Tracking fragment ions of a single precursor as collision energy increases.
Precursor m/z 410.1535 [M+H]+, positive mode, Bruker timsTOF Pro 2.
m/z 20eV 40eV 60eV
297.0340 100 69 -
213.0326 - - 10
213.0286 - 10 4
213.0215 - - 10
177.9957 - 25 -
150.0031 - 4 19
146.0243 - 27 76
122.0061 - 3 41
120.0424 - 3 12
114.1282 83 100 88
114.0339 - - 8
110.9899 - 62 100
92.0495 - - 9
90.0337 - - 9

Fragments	297.0340 C15H9N2O3S+; 177.9957 C8H4NO2S+; 150.0031 C7H4NOS+; 146.0243 C8H4NO2+; 122.0061 C6H4NS+; 114.1282 C7H16N+
Formula	C22H23N3O3S
Smiles	CC1CC(C)CN(C(=O)c2ccccc2NC(=O)c2ncoc2-c2cccs2)C1
